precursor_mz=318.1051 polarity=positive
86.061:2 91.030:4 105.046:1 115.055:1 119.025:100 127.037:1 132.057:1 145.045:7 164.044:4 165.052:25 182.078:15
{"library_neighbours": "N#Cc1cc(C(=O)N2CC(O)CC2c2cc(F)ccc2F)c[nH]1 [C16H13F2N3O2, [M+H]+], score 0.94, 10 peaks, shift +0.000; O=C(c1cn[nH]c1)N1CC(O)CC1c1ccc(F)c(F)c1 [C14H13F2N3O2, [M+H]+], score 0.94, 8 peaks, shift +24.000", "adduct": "[M+H]+", "formula": "C16H13F2N3O2", "fragments": "182.078 C10H10F2N+, 165.052 C10H7F2+", "groups": "amide; alcohol; nitrile; benzene ring; pyrrolidine; aryl fluoride", "smiles": "N#Cc1cc(C(=O)N2CC(O)CC2c2ccc(F)c(F)c2)c[nH]1", "instrument": "Bruker timsTOF Pro 2", "collision_energy": "40 eV", "ccs": "174.5"}
